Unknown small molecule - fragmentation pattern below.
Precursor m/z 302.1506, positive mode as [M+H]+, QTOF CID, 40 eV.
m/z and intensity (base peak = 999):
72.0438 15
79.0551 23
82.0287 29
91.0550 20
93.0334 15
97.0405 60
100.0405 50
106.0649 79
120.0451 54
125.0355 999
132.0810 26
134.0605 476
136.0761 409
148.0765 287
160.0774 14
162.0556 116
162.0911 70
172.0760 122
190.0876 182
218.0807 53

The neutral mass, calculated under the [M+H]+ assumption, is 302.1506 - 1.0073 = 301.1433 Da.
Searched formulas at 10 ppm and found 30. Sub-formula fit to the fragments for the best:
C16H19N3O3 +2.3 ppm, 100%
C10H20N7O2P +5.7 ppm, 100%
C9H16FN9O2 +7.4 ppm, 100%
Result: C16H19N3O3 (+2.3 ppm, RDBE 9). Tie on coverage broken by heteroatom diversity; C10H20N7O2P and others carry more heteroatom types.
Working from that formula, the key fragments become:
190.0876 C11H12NO2+, loss of C5H8N2O
148.0765 C9H10NO+, loss of C7H10N2O2
136.0761 C8H10NO+, loss of C8H10N2O2
134.0605 C8H8NO+, loss of C8H12N2O2
125.0355 C5H5N2O2+, loss of C11H15NO
Fragmentation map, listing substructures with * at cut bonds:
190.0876 *CCC(=O)N1CCOc2ccccc21
136.0761 *N1CCOc2ccccc21
134.0605 *N1CCOc2ccccc21
125.0355 *C(=O)CCc1nc(*)no1
Matched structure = 1-(3,4-dihydro-2H-1,4-benzoxazin-4-yl)-3-[3-(propan-2-yl)-1,2,4-oxadiazol-5-yl]propan-1-one, C16H19N3O3, CC(C)c1noc(CCC(=O)N2CCOc3ccccc32)n1
